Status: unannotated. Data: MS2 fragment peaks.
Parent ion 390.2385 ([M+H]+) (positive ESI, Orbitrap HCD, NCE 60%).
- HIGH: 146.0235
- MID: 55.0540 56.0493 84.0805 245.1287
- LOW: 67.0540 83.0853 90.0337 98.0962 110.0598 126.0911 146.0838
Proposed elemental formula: C21H31N3O4. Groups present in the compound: amide, alcohol, urea, benzene ring, piperidine. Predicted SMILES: O=C(Nc1ccc(C(=O)N2CCCCCC2)cc1)N1CCC(OCCO)CC1.
